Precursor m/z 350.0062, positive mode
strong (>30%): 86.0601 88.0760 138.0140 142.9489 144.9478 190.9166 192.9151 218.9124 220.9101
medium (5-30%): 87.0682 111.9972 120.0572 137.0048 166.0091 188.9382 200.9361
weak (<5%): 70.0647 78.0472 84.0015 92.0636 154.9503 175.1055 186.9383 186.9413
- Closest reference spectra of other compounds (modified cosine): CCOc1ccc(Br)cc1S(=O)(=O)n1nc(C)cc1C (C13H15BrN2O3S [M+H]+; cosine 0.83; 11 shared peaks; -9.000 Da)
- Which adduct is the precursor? [M+H]+
- Molecular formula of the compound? C12H16BrNO4S
- Give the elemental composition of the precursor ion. C12H17BrNO4S+
- Annotated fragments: 218.9124 C6H4BrO2S+; 190.9166 C5H4BrOS+; 142.9489 C5H4Br+; 88.0760 C4H10NO+; 86.0601 C4H8NO+
- Predicted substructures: sulfonamide, benzene ring, morpholine, aryl bromide
- Predicted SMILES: C1COCCN1S(=O)(=O)c1cc(Br)ccc1OCC
- Instrument: Bruker timsTOF Pro 2
- Energy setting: 40 eV
- CCS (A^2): 162.4
